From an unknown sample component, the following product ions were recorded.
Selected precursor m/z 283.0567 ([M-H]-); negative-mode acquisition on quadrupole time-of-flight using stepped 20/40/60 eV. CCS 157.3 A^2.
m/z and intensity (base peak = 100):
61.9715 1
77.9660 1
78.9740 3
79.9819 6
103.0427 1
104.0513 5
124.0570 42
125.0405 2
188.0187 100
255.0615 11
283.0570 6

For [M-H]- the neutral molecule weighs 283.0567 + 1.0073 = 284.0640.
47 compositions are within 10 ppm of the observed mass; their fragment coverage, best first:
C9H14F2N2O4S -0.9 ppm, 100%
C12H13FN2O3S +3.1 ppm, 100%
C8H12F3N4O2P -3.6 ppm, 100%
C12H16N2O2S2 -4.7 ppm, 100%
C7H14ClFN6OS +6.1 ppm, 100%
The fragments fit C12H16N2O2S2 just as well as C12H13FN2O3S, but the true formula is C12H13FN2O3S (+3.1 ppm, RDBE 7).
Working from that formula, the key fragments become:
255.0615 C11H12FN2O2S-, loss of carbon monoxide (CO)
188.0187 C7H7FNO2S-, loss of C5H5NO
79.9819 H2NO2S-, loss of C12H10FNO
Structural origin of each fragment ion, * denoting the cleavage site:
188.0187 *NS(=O)(=O)c1cc(C)cc(F)c1
79.9819 *NS(*)(=O)=O
Conclusion: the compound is Cc1cc(F)cc(S(=O)(=O)NCCc2cnoc2)c1, formula C12H13FN2O3S.
Isomers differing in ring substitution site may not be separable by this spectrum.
